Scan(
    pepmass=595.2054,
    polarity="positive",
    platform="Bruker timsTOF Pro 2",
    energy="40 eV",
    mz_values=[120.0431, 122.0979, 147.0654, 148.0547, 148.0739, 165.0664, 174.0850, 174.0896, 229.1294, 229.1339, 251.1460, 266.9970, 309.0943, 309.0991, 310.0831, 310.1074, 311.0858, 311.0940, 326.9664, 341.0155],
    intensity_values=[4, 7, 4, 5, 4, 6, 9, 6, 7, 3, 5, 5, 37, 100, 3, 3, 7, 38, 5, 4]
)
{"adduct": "[2M+Na]+", "neutral_mass": "286.1084", "precursor_ion": "C26H38Cl2N4NaO6+", "fragments": "174.0896 C9H13NNaO+, 165.0664 C8H9N2O2+, 122.0979 C8H12N+", "formula": "C13H19ClN2O3", "rdbe": "5", "groups": "amide; alcohol; aryl chloride", "smiles": "O=C(CCc1c(C)noc1Cl)NCCC1(O)CCC1"}
